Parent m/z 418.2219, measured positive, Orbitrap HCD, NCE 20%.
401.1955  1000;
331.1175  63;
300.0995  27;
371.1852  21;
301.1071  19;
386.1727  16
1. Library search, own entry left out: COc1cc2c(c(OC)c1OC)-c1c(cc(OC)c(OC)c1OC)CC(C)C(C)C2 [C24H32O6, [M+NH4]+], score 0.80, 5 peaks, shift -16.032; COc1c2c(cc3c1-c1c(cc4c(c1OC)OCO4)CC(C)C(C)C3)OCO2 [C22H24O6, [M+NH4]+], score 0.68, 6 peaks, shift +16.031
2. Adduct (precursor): [M+NH4]+
3. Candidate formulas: C11H29ClN10O2S (-0.9 ppm), C23H28O6 (-1.3 ppm), C18H31F3O4S (-3.6 ppm); 50 CHNOPSFCl formulas within 5 ppm
4. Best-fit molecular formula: C23H28O6
5. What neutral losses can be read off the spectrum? H3N (ammonia from the adduct) to 401.1955
6. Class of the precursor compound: Phenylpropanoids and polyketides > Tannins > Hydrolyzable tannins
7. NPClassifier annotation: Shikimates and Phenylpropanoids; Lignans; Dibenzocyclooctadienes lignans
8. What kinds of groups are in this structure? methoxy, benzene ring
9. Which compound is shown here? Schisandrin B
10. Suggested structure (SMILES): COc1cc2c(c(OC)c1OC)-c1c(cc3c(c1OC)OCO3)CC(C)C(C)C2
11. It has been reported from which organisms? Schisandra chinensis, Schisandra sphenanthera, Schisandra rubriflora and 8 more
